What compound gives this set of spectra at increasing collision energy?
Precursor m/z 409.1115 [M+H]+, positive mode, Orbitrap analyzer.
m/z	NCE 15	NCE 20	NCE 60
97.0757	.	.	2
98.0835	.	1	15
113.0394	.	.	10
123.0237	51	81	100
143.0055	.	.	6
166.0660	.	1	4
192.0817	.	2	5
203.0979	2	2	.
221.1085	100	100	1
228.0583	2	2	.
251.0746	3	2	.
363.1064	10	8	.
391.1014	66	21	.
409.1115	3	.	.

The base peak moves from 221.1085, C12H14FN2O+, at the lowest energy to 123.0237, C7H4FO+, at the highest.
Q: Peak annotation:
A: 391.1014 C20H18ClF2N2O2+, 221.1085 C12H14FN2O+, 123.0237 C7H4FO+, 98.0835 C5H10N2+
Q: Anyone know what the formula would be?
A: C20H19ClF2N2O3
Q: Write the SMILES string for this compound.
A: O=C(c1ccc(F)cc1)N1CCCN(C(=O)C(O)c2ccc(Cl)cc2F)CC1
